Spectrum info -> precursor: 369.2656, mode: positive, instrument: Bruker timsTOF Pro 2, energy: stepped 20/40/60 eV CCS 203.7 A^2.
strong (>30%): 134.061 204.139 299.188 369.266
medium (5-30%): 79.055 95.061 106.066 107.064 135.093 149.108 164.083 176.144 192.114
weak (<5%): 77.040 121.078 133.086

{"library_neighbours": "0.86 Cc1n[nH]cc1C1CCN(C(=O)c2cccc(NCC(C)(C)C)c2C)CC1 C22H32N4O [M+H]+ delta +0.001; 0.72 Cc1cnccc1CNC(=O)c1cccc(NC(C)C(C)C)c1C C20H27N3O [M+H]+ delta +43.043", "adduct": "[M+H]+", "neutral_mass": "368.2576", "formula": "C22H32N4O", "precursor_ion": "C22H33N4O+", "fragments": "299.188 C17H23N4O+; 204.139 C13H18NO+; 134.061 C8H8NO+", "diagnostic_ions": "77.040 = phenyl", "rdbe": "9", "groups": "amide, aniline nitrogen, benzene ring, piperidine, pyrazole", "smiles": "Cc1c(NC(C)C(C)C)cccc1C(=O)N1CCC(c2cnn(C)c2)CC1"}
